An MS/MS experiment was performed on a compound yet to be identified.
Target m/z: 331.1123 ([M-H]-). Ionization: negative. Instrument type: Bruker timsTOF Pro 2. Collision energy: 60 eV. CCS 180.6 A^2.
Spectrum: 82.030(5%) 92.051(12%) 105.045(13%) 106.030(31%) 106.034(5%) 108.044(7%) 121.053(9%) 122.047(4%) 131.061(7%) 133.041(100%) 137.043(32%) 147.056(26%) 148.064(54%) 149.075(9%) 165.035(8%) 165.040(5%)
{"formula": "C17H20N2O3S", "smiles": "CC(=O)Nc1ccc(NS(=O)(=O)c2c(C)cc(C)cc2C)cc1", "name": "N-[4-(2,4,6-trimethylbenzenesulfonamido)phenyl]acetamide"}
